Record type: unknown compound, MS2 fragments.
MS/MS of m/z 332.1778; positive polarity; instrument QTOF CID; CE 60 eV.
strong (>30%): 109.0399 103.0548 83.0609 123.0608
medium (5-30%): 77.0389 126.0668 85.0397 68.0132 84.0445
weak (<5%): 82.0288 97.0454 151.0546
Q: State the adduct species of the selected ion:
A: [M+H]+
Q: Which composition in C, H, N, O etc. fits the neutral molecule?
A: C18H22FN3O2
Q: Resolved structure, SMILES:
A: Cc1c(C(=O)NC2c3cccc(F)c3OC2C)cnn1CC(C)C
